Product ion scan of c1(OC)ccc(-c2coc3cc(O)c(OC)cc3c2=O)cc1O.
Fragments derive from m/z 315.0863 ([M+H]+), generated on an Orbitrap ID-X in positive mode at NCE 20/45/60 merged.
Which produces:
315.087 100 C17H15O6+
300.063 26 C16H12O6+
299.056 5 C16H11O6+
283.061 4 C16H11O5+
272.068 2 C15H12O5+
259.097 2
255.065 5 C15H11O4+
244.073 4
243.065 9 C14H11O4+
240.042 5 C14H8O4+
229.050 4
212.047 4
201.055 3
184.037 3
167.034 6
166.026 2
134.036 3 C8H6O2+
123.007 2
